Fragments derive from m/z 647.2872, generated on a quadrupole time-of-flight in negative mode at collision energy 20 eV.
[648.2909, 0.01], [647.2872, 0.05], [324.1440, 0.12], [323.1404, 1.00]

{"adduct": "[2M-H]-", "formula": "C19H20N2O3", "fragments": "323.1404 C19H19N2O3-", "rdbe": "11"}
